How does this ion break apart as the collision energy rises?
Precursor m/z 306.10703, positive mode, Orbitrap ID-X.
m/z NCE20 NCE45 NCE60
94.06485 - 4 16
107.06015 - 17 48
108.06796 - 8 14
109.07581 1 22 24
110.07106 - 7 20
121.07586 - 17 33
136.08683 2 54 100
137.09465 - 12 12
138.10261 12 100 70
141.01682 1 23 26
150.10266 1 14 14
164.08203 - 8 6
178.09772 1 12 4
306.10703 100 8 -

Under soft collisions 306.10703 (C15H17FN3OS+) leads; under hard collisions 136.08683 (C7H10N3+) leads.
{"adduct": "[M+H]+", "fragments": "178.09772 C9H12N3O+; 150.10266 C8H12N3+; 141.01682 C7H6FS+; 138.10261 C7H12N3+; 137.09465 C7H11N3+; 136.08683 C7H10N3+; 121.07586 C7H9N2+; 110.07106 C5H8N3+", "formula": "C15H16FN3OS", "smiles": "Cn1nc2c(c1NC(=O)CSc1ccc(F)cc1)CCC2"}
